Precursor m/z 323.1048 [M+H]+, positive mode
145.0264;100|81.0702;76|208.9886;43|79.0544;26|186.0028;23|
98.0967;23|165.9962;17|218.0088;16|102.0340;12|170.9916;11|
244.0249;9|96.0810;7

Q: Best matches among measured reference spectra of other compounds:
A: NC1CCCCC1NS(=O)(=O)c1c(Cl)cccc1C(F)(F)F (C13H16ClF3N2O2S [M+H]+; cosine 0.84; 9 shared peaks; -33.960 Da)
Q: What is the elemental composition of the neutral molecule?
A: C13H17F3N2O2S
Q: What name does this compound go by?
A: N-[2-(aminomethyl)cyclopentyl]-2-(trifluoromethyl)benzene-1-sulfonamide
Q: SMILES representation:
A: NCC1CCCC1NS(=O)(=O)c1ccccc1C(F)(F)F
Q: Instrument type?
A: Bruker timsTOF Pro 2
Q: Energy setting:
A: 40 eV
